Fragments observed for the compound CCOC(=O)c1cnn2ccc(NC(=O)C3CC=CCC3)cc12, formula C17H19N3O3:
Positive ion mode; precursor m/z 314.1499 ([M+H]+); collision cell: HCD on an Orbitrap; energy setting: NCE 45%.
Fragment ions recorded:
strong (>30%): 81.070 160.051 178.061 206.093
medium (5-30%): 79.054 133.064 134.071 161.035 179.045 232.072 286.119
weak (<5%): 260.103
